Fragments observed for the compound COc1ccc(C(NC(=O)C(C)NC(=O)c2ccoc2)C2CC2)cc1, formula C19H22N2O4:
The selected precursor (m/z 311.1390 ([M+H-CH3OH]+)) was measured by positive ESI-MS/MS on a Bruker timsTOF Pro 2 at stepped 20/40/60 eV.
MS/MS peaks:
77.0383   9 "C6H5+"; 79.0543   15 "C6H7+"; 103.0551   12 "C8H7+"; 105.0707   47 "C8H9+"; 133.0653   100 "C9H9O+"; 159.0449   3 "C10H7O2+"; 280.0979   19 "C17H14NO3+"; 280.1039   12
Ion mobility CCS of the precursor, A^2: 170.3
